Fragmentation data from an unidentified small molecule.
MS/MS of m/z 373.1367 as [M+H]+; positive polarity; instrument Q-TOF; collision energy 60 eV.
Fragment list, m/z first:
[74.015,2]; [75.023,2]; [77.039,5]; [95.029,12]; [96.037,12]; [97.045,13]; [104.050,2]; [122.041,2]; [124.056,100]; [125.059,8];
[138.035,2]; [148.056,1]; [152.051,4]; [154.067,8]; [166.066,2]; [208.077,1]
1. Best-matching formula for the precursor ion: C20H19F2N2O3+
2. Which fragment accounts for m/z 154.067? C8H9FNO+
3. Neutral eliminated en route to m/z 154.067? C12H10FNO2
4. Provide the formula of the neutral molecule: C20H18F2N2O3
5. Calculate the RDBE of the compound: 12
6. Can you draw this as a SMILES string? O=C1CCC(C(=O)N2CCOc3cccc(F)c32)CN1c1cccc(F)c1
